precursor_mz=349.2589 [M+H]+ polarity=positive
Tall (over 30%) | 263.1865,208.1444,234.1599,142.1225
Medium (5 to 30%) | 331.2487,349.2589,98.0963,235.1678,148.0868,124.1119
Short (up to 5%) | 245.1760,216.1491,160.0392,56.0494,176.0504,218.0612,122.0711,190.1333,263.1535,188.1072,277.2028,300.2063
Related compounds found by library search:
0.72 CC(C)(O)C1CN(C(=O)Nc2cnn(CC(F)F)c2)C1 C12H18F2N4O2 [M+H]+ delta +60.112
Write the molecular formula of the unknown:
C19H32N4O2
For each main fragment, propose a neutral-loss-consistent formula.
331.2487 C19H31N4O+; 263.1865 C14H23N4O+; 234.1599 C13H20N3O+; 208.1444 C11H18N3O+; 148.0868 C8H10N3+; 142.1225 C8H16NO+; 124.1119 C8H14N+; 98.0963 C6H12N+
What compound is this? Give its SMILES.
C1CC(C)(O)CCN1C(C)c1nc(C)cc(N2CCC(C)(O)CC2)n1
Which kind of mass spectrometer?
Orbitrap ID-X
Energy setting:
NCE 45
